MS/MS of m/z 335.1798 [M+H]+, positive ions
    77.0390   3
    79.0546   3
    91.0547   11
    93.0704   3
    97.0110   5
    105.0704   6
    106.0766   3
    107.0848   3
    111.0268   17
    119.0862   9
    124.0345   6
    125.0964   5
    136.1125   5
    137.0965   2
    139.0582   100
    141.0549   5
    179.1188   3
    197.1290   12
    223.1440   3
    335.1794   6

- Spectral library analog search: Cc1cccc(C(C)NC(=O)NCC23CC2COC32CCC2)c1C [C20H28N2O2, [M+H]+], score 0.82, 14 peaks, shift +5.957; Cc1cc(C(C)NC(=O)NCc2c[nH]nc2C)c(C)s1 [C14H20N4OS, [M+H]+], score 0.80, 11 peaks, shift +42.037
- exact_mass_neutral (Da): 334.1715
- Formula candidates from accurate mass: C15H24F6O (-1.8 ppm), C18H26N2O2S (+3.1 ppm), C16H28FO4P (+4.8 ppm), C13H27ClN6S (+5.6 ppm), C15H22N6O3 (-8.4 ppm); 38 CHNOPSFCl formulas within 10 ppm
- Elemental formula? C18H26N2O2S
- Precursor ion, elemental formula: C18H27N2O2S+
- Annotation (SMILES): Cc1cc(C(C)NC(=O)NCC23CC2COC32CCC2)c(C)s1
- Instrument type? Bruker timsTOF Pro 2
- CE: stepped 20/40/60 eV
- CCS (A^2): 179.9
